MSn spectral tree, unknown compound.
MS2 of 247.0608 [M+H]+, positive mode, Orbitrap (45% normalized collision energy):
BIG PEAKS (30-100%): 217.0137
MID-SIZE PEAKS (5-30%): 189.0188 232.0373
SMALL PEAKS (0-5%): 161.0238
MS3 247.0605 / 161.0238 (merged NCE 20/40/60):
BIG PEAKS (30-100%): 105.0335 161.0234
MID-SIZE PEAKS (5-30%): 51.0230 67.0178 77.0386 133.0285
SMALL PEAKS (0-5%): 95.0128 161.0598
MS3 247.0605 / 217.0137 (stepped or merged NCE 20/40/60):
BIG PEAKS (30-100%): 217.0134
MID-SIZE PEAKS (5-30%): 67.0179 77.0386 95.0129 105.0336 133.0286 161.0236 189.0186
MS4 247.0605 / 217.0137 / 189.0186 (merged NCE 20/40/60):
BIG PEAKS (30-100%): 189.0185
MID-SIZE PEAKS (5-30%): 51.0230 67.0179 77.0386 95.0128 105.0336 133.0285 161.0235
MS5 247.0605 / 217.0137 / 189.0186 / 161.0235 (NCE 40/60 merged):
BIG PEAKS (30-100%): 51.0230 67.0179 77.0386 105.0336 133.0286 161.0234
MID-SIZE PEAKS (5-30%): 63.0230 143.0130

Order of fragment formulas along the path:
C13H11O5+, minus C2H6 gives C11H5O5+, minus CO gives C10H5O4+, minus CO gives C9H5O3+
formula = C13H10O5
class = Coumarins and derivatives / Furanocoumarins
name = Isopimpinellin
smiles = COc1c2ccoc2c(OC)c2oc(=O)ccc12
reported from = Apium graveolens, Toddalia asiatica, Ruta graveolens, among others
